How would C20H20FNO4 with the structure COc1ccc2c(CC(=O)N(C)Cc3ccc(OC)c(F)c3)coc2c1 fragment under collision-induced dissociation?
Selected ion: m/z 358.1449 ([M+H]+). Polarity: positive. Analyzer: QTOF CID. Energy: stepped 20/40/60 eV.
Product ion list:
s [above 30% of base peak]: 139.0560 [C8H8FO+]
m [5-30%]: 77.0386 [C6H5+], 105.0339 [C7H5O+]
w [below 5%]: 96.0370 [C6H5F+], 109.0452 [C7H6F+], 232.0973 [C13H14NO3+], 358.1452 [C20H21FNO4+]
CCS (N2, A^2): 187.0
